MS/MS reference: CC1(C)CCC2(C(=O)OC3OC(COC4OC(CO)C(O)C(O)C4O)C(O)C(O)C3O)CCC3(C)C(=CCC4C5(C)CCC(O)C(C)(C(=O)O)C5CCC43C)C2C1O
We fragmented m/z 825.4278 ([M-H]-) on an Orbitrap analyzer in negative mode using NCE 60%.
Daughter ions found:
60.9927 <0.16>
71.0135 <0.15>
361.2880 <0.22>
393.3137 <0.28>
421.3091 <0.26>
423.2895 <0.19>
439.3200 <1.00>
455.3152 <0.29>
